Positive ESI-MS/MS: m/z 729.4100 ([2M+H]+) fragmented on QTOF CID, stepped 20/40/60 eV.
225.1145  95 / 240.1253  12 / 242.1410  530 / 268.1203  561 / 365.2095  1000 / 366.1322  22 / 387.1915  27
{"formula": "C20H24N6O", "rdbe": "12", "groups": "urea, piperidine, pyrimidine", "smiles": "O=C(NC1CC=CCC1)N1CCC(c2nccc(-c3cncnc3)n2)CC1"}
